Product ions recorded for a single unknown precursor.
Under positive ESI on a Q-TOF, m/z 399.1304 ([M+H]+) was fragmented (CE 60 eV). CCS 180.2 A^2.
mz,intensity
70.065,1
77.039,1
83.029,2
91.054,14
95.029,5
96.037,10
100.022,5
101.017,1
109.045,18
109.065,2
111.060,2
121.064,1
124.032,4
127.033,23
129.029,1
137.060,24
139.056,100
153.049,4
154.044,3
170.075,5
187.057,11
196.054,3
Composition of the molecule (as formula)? C17H20F2N4O3S
Compound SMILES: COc1ccc(CNC(=O)N2CCN(c3nccs3)CC2)c(OC(F)F)c1
